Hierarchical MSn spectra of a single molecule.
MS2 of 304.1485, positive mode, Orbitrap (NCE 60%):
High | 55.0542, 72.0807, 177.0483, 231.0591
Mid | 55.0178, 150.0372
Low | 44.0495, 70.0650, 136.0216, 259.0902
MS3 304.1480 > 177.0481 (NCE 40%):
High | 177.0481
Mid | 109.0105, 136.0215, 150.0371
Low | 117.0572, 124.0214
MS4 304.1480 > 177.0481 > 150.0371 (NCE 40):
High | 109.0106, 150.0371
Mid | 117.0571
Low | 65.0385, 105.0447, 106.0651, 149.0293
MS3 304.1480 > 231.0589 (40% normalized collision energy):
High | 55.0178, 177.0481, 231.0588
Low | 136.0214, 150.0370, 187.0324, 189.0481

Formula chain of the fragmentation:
C16H22N3OS+ -(C7H13NO)-> C9H9N2S+ -(CHN)-> C8H8NS+
C16H22N3OS+ -(C4H11N)-> C12H11N2OS+
Which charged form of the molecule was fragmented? [M+H]+. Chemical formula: C16H21N3OS. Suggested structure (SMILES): CN(C)CCN(C(=O)C1CCC1)c1nc2ccccc2s1.
